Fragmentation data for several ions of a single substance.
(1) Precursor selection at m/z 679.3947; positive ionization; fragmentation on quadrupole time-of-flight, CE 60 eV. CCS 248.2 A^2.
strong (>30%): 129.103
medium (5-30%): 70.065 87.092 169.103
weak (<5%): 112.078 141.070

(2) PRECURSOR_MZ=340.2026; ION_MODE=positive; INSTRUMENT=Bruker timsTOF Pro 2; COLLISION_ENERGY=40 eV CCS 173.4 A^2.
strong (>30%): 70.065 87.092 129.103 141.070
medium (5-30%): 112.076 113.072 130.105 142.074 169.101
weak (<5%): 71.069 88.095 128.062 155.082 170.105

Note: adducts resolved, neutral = 339.1937 from 679.3947 as [2M+H]+, 339.1953 from 340.2026 as [M+H]+.
{"formula": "C20H25N3O2", "fragments": "from the [M+H]+ precursor, 169.101 C13H13+; 141.070 C11H9+; 129.103 C6H13N2O+; 87.092 C4H11N2+; 70.065 C4H8N+", "smiles": "c1cc2ccccc2cc1CC(C)NC(=O)NC1CCN(C(C)=O)C1", "name": "3-(1-acetylpyrrolidin-3-yl)-1-[1-(naphthalen-2-yl)propan-2-yl]urea"}
